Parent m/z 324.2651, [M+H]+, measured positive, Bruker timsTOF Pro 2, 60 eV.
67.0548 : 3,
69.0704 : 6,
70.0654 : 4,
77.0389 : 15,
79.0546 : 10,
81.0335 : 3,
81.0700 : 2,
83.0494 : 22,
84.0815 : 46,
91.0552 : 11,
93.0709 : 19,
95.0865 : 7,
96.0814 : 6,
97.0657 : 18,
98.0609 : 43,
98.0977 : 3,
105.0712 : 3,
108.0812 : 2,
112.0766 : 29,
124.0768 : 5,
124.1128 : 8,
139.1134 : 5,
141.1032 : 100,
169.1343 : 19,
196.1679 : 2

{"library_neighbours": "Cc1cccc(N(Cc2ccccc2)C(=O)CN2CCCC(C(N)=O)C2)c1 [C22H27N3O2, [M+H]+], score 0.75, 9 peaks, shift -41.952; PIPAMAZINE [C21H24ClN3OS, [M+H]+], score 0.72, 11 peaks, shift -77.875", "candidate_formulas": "C18H33N3O2 (+1.7 ppm), C16H32F3N3 (+9.3 ppm), C13H31F2N7 (-9.5 ppm); 8 CHNOPSFCl formulas within 10 ppm", "formula": "C18H33N3O2", "fragments": "169.1343 C9H17N2O+; 141.1032 C7H13N2O+; 112.0766 C6H10NO+; 98.0609 C5H8NO+; 97.0657 C6H9O+; 93.0709 C7H9+; 84.0815 C5H10N+; 83.0494 C5H7O+", "diagnostic_ions": "84.0815 = tetrahydropyridinium (piperidine type)", "groups": "amide, secondary amine, tertiary amine, piperidine", "smiles": "O1CCCC2C(NCCCN3CCCC(C(N)=O)C3)C(C)(C)C12", "name": "1-[3-({8,8-dimethyl-2-oxabicyclo[4.2.0]octan-7-yl}amino)propyl]piperidine-3-carboxamide"}
